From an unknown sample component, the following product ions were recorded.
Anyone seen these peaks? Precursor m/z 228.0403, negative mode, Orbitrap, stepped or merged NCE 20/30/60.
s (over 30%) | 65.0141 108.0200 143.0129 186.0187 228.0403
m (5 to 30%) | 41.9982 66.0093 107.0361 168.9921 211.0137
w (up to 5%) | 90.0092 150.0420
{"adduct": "[M-H]-", "fragments": "211.0137 C6H4ClN6O-, 168.9921 C5H2ClN4O-, 143.0129 C4H4ClN4-, 107.0361 C4H3N4-, 90.0092 C4N3-, 66.0093 C2N3-, 41.9982 CNO-", "formula": "C6H8ClN7O", "rdbe": "6", "groups": "guanidine; aryl chloride", "smiles": "Nc1nc(N)c(C(=O)N=C(N)N)nc1Cl", "name": "Amiloride"}
